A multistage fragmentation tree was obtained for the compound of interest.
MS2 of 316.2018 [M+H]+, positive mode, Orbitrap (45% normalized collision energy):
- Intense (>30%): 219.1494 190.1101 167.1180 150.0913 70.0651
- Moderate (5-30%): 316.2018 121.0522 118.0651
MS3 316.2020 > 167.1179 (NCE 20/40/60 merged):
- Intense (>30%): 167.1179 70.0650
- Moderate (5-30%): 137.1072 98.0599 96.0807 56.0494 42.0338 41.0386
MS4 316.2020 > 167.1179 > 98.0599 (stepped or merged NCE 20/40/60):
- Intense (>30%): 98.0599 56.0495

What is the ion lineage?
C18H26N3O2+ -(C9H11NO)-> C9H15N2O+ -(C4H7N)-> C5H8NO+
Question: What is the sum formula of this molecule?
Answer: C18H25N3O2
Question: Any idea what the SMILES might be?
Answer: COc1ccccc1N1CCN(C2CCN(C3CC3)C2=O)CC1
